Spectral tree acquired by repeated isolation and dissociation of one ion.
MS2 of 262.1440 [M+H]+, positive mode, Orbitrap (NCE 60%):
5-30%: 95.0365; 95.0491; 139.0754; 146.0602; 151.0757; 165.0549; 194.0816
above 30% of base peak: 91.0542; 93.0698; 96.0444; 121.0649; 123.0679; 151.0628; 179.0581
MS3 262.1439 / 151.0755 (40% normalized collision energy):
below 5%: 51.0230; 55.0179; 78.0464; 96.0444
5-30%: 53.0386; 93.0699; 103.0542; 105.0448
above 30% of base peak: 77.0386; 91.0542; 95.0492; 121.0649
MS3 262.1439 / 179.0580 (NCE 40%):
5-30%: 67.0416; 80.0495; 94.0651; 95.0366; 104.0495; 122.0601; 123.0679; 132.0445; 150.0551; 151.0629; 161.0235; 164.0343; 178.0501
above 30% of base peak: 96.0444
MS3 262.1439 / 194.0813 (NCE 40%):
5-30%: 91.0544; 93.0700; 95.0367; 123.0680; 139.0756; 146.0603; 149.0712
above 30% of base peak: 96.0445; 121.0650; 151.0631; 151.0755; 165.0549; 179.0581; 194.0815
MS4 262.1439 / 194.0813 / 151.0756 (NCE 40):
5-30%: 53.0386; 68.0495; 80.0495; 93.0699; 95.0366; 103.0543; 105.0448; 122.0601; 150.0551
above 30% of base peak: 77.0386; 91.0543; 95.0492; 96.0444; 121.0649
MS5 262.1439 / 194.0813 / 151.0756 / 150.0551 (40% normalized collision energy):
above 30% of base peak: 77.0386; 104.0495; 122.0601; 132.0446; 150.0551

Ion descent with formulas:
C15H20NO3+, minus C6H9NO gives C9H11O2+
C15H20NO3+, minus C6H11 gives C9H9NO3+
C15H20NO3+, minus C5H8 gives C10H12NO3+, minus CHNO gives C9H11O2+
Formula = C15H19NO3
Class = Isoindolines
Smiles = COc1c(C)c(OCC=C(C)C)cc2c1CNC2=O
Name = Zinnimidine
Reported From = Alternaria porri, Alternaria cichorii
